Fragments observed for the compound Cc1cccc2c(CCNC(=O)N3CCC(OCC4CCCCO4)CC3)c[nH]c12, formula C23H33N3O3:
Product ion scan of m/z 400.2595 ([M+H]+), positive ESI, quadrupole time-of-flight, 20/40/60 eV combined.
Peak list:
67.0543 49 C5H7+
79.0542 65 C6H7+
81.0700 256 C6H9+
84.0809 681 C5H10N+
99.0808 115 C6H11O+
110.0605 129 C6H8NO+
128.0710 54 C6H10NO2+
143.0732 126 C10H9N+
146.0967 74 C10H12N+
158.0969 666 C11H12N+
187.1236 135
200.1651 526 C11H22NO2+
201.1027 131 C12H13N2O+
226.1444 111 C12H20NO3+
284.1761 342 C17H22N3O+
400.2606 999 C23H34N3O3+
CCS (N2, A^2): 193.7
